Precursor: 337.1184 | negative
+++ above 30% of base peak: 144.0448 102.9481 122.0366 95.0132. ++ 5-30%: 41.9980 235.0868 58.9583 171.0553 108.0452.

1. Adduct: [M-H]-
2. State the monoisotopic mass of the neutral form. 338.1267
3. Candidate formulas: C13H27N2O2PS2 (+1.5 ppm), C10H17F3N8S (+2.3 ppm), C19H18N2O4 (-2.9 ppm), C13H23ClF4O3 (-4.5 ppm); 34 CHNOPSFCl formulas within 5 ppm
4. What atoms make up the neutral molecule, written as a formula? C19H18N2O4
5. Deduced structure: COc1cc(OC)cc(C(=O)NCc2ccc(-c3ccoc3)nc2)c1
6. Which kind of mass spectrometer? Orbitrap ID-X
7. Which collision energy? NCE 60
